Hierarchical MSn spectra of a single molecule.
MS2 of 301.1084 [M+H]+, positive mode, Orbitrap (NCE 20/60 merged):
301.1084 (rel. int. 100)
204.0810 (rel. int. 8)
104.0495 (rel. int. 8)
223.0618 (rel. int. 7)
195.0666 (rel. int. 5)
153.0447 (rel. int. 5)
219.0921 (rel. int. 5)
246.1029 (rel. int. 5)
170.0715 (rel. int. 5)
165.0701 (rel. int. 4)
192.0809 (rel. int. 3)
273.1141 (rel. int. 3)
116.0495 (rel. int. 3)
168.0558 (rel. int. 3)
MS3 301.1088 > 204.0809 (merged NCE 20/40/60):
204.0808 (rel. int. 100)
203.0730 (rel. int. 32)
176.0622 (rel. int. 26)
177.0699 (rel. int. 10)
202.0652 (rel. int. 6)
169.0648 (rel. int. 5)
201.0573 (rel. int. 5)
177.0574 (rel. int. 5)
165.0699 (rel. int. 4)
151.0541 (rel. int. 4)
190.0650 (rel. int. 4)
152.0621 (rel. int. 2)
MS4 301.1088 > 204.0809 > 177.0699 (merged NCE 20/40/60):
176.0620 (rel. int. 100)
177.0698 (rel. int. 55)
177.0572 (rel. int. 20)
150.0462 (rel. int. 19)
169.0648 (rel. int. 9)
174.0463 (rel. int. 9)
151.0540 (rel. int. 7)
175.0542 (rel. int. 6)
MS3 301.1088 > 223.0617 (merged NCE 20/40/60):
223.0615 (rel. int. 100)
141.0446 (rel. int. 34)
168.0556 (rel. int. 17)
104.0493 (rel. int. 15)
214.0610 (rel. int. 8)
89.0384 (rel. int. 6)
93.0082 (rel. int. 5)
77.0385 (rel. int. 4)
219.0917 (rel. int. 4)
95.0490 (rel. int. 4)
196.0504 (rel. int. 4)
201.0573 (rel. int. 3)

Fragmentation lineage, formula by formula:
C18H13N4O+ -(C6H6)-> C12H7N4O+
Q: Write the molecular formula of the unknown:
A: C18H12N4O
Q: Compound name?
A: 6,7-diphenylpteridin-4-ol
Q: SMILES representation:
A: O=c1ncnc2[nH]c(-c3ccccc3)c(-c3ccccc3)nc1-2
